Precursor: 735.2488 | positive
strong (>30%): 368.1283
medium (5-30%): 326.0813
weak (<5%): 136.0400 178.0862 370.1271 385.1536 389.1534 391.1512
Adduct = [2M+H]+
Formula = C16H21N3O5S
Name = 3-[1-(propan-2-yl)-1H-pyrazole-4-sulfonamido]-4-(propan-2-yloxy)benzoic acid
Smiles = CC(C)Oc1ccc(C(=O)O)cc1NS(=O)(=O)c1cnn(C(C)C)c1
Instrument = Bruker timsTOF Pro 2
Collision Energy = 20 eV
Ccs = 266.1
